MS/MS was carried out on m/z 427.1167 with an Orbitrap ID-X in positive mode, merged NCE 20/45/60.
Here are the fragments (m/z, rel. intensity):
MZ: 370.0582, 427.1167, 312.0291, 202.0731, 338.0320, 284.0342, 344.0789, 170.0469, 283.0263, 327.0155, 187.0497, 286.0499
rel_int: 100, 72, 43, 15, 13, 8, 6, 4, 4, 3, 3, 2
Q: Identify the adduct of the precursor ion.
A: [M+H]+
Q: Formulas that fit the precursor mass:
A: C21H19ClN4O4 (-0.1 ppm), C20H19N4O5P (+0.3 ppm), C13H25F2O11P (-2.0 ppm), C12H27ClN2O10S (+4.5 ppm); 137 CHNOPSFCl formulas within 5 ppm
Q: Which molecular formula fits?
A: C21H19ClN4O4
Q: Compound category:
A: Quinolines and derivatives / Quinoline carboxamides
Q: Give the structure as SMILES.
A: COc1cc2nccc(Oc3ccc(NC(=O)NC4CC4)c(Cl)c3)c2cc1C(N)=O
Q: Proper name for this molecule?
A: Lenvatinib
